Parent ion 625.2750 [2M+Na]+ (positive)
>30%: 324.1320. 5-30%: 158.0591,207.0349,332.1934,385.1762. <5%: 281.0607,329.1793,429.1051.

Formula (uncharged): C16H19N3O3
Assign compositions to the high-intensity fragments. 324.1320 C16H19N3NaO3+; 158.0591 C10H8NO+
Any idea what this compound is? 1-(3,4-dihydro-2H-1,4-benzoxazin-4-yl)-3-[3-(propan-2-yl)-1,2,4-oxadiazol-5-yl]propan-1-one
Give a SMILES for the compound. CC(C)c1noc(CCC(=O)N2CCOc3ccccc32)n1
MS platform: Bruker timsTOF Pro 2
Collision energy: 40 eV
Collision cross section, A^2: 235.1
